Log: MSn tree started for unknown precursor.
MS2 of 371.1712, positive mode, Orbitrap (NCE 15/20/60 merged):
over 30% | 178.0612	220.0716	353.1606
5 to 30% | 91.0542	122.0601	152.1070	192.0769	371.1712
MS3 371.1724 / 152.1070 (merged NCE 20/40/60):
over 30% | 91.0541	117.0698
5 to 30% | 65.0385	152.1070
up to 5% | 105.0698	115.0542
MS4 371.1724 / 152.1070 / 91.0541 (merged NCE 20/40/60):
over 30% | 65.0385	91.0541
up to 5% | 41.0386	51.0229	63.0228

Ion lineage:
C19H23N4O4+, minus C10H9N3O3 gives C9H14NO+, minus C2H7NO gives C7H7+
{"adduct": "[M+H]+", "formula": "C19H22N4O4", "smiles": "Cc1[nH]c2cc(=O)[nH]n2c(=O)c1CCC(=O)NC(CO)Cc1ccccc1", "name": "N-(1-benzyl-2-hydroxy-ethyl)-3-(5-methyl-2,7-dioxo-1,4-dihydropyrazolo[1,5-a]pyrimidin-6-yl)propanamide"}
